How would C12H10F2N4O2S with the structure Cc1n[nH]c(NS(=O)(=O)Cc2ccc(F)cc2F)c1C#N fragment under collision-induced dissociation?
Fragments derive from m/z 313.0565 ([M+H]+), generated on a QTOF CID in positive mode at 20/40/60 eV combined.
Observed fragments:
mz = { 101.0201,107.0291,108.0556,127.0358,135.0670,169.0186,229.0885,249.0947 };
intensity = { 7,5,3,100,45,2,8,9 };
annotation = ["","C7H4F+","C5H6N3+","C7H5F2+","","","",""]
